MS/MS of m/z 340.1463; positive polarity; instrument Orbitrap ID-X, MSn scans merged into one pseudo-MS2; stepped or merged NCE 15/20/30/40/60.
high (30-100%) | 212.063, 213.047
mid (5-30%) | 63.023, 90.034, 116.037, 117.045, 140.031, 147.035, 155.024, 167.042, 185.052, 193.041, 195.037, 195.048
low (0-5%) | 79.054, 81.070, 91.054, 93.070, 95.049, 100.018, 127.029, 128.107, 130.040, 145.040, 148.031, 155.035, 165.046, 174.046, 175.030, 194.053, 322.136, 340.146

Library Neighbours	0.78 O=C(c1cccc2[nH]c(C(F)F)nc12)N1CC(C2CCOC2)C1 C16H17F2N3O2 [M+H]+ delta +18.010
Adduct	[M+H]+
Formula	C16H19F2N3O3
Rdbe	8
Groups	amide, alcohol, benzene ring, imidazole
Name	2-(difluoromethyl)-N-[4-(2-hydroxyethyl)oxan-4-yl]-1H-1,3-benzodiazole-4-carboxamide
Smiles	O=C(NC1(CCO)CCOCC1)c1cccc2[nH]c(C(F)F)nc12
